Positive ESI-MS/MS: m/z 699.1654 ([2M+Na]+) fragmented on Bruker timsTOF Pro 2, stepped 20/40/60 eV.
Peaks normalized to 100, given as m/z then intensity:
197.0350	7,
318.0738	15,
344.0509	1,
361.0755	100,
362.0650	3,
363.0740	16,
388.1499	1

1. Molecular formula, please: C14H18N4O2S2
